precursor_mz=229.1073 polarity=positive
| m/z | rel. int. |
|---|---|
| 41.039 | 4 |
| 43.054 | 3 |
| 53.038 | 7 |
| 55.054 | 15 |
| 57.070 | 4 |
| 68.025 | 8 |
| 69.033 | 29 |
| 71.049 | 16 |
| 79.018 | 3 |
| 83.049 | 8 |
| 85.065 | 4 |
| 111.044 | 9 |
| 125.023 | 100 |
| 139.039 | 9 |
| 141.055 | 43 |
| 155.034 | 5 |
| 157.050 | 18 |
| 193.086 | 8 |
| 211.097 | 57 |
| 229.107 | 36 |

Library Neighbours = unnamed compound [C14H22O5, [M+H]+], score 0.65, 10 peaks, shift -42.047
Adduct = [M+H]+
Neutral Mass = 228.0998
Formula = C11H16O5
Class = Pyrans / Pyranones and derivatives
Name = (1'S,2'R)-LL-P880gamma
Smiles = CCCC(O)C(O)c1cc(OC)cc(=O)o1
Instrument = Orbitrap ID-X
Collision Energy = merged NCE 15/20/60
